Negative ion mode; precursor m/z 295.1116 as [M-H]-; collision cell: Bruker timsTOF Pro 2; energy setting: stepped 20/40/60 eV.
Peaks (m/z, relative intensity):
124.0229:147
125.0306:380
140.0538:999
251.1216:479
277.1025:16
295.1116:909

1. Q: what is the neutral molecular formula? C14H20N2O3S
2. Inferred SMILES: CC(NC(=O)C1CC1C(=O)O)c1nc(C(C)(C)C)cs1
